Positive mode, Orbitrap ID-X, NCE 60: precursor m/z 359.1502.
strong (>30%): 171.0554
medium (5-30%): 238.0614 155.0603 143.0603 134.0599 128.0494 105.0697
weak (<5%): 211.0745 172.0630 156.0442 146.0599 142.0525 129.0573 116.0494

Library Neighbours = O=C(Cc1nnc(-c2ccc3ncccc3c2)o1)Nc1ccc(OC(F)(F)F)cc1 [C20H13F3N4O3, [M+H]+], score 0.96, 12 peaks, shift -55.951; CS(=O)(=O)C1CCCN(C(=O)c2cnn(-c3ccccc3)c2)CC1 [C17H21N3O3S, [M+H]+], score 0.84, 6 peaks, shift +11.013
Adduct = [M+H]+
Candidate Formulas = C21H18N4O2 (-0.1 ppm), C13H19F5N4O2 (+0.3 ppm), C11H27N4O5PS (-2.9 ppm); 40 CHNOPSFCl formulas within 5 ppm
Formula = C21H18N4O2
Groups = amide; benzene ring; pyridine
Smiles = O=C(Cc1nnc(-c2ccc3ncccc3c2)o1)NCCc1ccccc1
